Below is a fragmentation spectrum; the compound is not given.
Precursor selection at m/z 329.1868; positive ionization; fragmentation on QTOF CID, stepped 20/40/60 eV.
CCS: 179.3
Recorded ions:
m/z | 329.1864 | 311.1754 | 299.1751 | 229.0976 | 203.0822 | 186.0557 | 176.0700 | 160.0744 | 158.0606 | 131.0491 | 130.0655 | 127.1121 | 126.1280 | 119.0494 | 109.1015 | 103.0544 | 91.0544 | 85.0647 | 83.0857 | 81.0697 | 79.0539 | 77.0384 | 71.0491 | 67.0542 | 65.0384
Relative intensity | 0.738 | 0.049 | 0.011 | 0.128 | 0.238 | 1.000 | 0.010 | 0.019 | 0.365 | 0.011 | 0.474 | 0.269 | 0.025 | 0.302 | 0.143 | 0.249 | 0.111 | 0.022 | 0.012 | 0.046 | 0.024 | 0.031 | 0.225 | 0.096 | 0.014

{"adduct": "[M+H]+", "formula": "C19H24N2O3", "rdbe": "9", "name": "5-(4-methylphenyl)-N-[4-(oxolan-2-yl)butan-2-yl]-1,3-oxazole-4-carboxamide", "smiles": "Cc1ccc(-c2ocnc2C(=O)NC(C)CCC2CCCO2)cc1"}
